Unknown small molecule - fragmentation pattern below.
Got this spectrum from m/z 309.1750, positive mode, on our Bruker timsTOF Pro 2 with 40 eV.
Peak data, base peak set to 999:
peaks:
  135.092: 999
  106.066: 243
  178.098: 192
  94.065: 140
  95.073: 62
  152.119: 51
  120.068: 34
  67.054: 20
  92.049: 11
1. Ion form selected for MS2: [M+H]+
2. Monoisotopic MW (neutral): 308.1671
3. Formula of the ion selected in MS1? C15H25N4OS+
4. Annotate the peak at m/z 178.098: C9H12N3O+
5. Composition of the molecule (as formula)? C15H24N4OS
6. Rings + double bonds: 6
7. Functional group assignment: aniline nitrogen; urea; thioether; pyridine
8. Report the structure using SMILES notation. CSC1CCC(NC(=O)NCc2cccc(N(C)C)n2)C1
